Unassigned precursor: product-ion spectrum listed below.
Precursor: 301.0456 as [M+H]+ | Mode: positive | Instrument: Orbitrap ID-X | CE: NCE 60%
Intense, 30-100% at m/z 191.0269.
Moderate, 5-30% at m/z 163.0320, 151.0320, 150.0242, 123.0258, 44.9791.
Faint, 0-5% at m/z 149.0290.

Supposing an [M+H]+ ion, M works out to 301.0456 - 1.0073 = 300.0383 Da.
36 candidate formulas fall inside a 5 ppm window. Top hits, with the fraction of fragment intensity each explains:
C12H10F2N2O3S +1.0 ppm, 100%
C15H12N2OS2 -2.6 ppm, 100%
C7H11ClF2N6OS +3.9 ppm, 100%
C15H9FN2O2S +4.8 ppm, 100%
Rather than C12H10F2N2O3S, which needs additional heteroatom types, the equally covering C15H12N2OS2 is selected (-2.6 ppm, RDBE 11).
The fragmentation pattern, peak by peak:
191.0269 C9H7N2OS+, loss of C6H6S
163.0320 C8H7N2S+, loss of C7H6OS
151.0320 C7H7N2S+, loss of C8H6OS
150.0242 C7H6N2S+, loss of C8H7OS
123.0258 C7H7S+, loss of C8H6N2OS
Substructure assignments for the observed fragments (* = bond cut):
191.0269 *CC(=O)Nc1ccc2scnc2c1
151.0320 *Nc1ccc2scnc2c1
150.0242 *Nc1ccc2scnc2c1
123.0258 *CSc1ccccc1
Output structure O=C(CSc1ccccc1)Nc1ccc2scnc2c1, formula C15H12N2OS2.
